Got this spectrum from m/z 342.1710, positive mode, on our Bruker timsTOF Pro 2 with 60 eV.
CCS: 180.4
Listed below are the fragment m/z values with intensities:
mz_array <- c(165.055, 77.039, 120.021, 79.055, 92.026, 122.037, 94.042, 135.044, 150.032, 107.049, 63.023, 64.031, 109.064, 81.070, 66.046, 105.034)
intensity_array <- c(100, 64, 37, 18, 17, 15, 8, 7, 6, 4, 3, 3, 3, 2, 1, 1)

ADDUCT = [M+H]+
FORMULA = C20H23NO4
FRAGMENTS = 165.055 C9H9O3+, 120.021 C7H4O2+, 92.026 C6H4O+, 79.055 C6H7+, 77.039 C6H5+
SMILES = c1(OC)cc(CNCC2CCOC2c2ccccc2)cc2c1OCO2
